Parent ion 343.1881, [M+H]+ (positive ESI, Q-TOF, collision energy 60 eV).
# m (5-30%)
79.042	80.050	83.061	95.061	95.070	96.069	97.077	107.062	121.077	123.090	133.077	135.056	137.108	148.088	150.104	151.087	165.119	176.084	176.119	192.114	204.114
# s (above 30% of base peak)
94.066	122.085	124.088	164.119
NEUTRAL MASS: 342.1804
CANDIDATE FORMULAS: C14H31FN2O2S2 (-0.8 ppm), C17H22N6O2 (+1.2 ppm), C12H23ClN10 (+3.7 ppm); 44 CHNOPSFCl formulas within 10 ppm
FORMULA: C17H22N6O2
PRECURSOR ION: C17H23N6O2+
FRAGMENTS: 204.114 C11H14N3O+, 164.119 C9H14N3+, 124.088 C6H10N3+, 122.085 C7H10N2+, 121.077 C7H9N2+, 107.062 C6H7N2+, 95.061 C5H7N2+, 80.050 C5H6N+
RDBE: 10
GROUPS: amide, lactam, pyridine, pyrazole
SMILES: Cc1cc(N2CCC(NC(=O)c3ccnc(N(C)C)c3)C2=O)n(C)n1
